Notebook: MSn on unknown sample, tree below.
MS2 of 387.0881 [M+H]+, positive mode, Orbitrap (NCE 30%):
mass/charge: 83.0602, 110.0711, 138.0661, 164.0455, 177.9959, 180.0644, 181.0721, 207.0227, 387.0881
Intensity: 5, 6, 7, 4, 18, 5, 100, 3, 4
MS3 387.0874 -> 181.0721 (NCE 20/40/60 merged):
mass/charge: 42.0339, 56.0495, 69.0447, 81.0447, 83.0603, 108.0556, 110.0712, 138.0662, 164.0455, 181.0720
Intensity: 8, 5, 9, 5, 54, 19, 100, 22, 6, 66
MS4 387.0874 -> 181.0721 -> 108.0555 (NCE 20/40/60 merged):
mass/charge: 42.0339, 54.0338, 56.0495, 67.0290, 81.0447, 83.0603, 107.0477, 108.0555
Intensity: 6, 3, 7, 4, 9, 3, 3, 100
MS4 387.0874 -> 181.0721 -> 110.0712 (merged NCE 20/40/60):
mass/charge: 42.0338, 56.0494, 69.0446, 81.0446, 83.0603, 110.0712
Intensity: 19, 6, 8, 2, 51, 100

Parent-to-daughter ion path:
C16H15N6O4S+ -(C9H6N2O2S)-> C7H9N4O2+ -(C2H3NO2)-> C5H6N3+
C16H15N6O4S+ -(C9H6N2O2S)-> C7H9N4O2+ -(C2HNO2)-> C5H8N3+
{"formula": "C16H14N6O4S", "smiles": "Cn1ccnc1C1(CNC(=O)c2cc3cc[nH]c(=O)c3s2)NC(=O)NC1=O"}
